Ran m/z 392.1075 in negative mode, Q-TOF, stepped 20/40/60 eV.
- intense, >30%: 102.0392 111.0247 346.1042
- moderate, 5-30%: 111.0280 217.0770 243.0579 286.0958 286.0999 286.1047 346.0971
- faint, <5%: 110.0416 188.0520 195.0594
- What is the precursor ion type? [M+HCOO]-
- Formula: C17H18FN3O2S
- What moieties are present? urea, thioether, benzene ring, pyridine, aryl fluoride
- Report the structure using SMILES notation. O=C(NCc1cccnc1Oc1cccc(F)c1)N1CCSCC1
